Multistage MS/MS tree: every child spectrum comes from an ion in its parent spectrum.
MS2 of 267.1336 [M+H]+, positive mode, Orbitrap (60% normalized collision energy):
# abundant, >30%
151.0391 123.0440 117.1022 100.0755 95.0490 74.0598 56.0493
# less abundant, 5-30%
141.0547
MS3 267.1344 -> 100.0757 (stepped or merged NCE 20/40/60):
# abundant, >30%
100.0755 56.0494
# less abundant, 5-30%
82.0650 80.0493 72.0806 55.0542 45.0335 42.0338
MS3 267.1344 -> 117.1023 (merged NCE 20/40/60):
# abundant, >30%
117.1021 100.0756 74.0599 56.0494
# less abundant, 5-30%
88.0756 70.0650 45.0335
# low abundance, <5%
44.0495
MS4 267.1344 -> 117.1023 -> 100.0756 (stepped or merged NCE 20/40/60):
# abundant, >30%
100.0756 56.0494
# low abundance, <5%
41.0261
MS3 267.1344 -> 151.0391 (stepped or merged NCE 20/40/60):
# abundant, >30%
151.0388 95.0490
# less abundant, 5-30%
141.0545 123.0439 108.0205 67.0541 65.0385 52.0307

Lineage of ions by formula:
C13H19N2O4+ -(C8H9NO3)-> C5H10NO+
C13H19N2O4+ -(C8H6O3)-> C5H13N2O+ -(H3N)-> C5H10NO+
C13H19N2O4+ -(C5H12N2O)-> C8H7O3+
Assigned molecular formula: C13H18N2O4
Translate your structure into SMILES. COc1ccc(O)c(C(=O)NCC2CNCCO2)c1
